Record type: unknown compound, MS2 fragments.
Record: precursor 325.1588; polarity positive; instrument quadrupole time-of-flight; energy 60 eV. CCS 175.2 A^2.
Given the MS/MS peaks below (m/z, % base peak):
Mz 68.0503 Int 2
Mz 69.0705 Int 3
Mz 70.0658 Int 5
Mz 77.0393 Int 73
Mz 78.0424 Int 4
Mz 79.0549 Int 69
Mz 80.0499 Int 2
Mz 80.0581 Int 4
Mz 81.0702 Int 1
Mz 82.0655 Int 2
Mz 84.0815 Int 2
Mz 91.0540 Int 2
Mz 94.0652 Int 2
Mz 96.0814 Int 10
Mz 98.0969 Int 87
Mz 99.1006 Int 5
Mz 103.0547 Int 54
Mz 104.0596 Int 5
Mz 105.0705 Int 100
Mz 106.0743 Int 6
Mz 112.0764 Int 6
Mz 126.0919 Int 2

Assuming [M+H]+, subtracting the adduct gives 325.1588 - 1.0073 = 324.1515 Da for the neutral.
Elemental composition C16H24N2O3S (+2.3 ppm, RDBE 6), picked from 39 formulas within 10 ppm.
MS2 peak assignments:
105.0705 C8H9+, loss of C8H16N2O3S
103.0547 C8H7+, loss of C8H18N2O3S
98.0969 C6H12N+, loss of C10H13NO3S
79.0549 C6H7+, loss of C10H18N2O3S
77.0393 C6H5+, loss of C10H20N2O3S; phenyl
Parts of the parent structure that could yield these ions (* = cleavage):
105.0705 *c1cc(C)ccc1C
103.0547 *c1cc(C)ccc1C
98.0969 *CC1CCN(*)CC1
Identity: N-[(1-acetylpiperidin-4-yl)methyl]-2,5-dimethylbenzene-1-sulfonamide, C16H24N2O3S, structure c1(C)ccc(C)c(S(=O)(=O)NCC2CCN(C(C)=O)CC2)c1.
